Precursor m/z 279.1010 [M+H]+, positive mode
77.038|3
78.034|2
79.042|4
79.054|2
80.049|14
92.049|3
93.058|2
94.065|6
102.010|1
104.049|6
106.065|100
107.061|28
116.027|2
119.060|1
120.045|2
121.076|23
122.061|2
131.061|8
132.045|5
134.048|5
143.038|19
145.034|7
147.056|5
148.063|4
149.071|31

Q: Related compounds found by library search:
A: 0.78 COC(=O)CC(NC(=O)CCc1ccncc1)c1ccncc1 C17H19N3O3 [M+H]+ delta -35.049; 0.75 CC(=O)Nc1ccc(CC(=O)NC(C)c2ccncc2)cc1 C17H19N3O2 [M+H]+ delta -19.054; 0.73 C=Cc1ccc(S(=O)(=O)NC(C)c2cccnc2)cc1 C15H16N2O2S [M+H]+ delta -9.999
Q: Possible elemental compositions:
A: C13H15ClN4O (+1.0 ppm), C13H14F4O2 (+2.6 ppm), C13H17F3OS (-5.4 ppm), C7H17ClF2N4O3 (-7.2 ppm); 33 CHNOPSFCl formulas within 10 ppm
Q: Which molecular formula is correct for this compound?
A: C13H15ClN4O
Q: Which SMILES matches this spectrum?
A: Cc1nn(CC(=O)NCc2ccncc2)c(C)c1Cl
Q: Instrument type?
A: Bruker timsTOF Pro 2
Q: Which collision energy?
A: 40 eV
Q: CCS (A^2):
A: 169.2
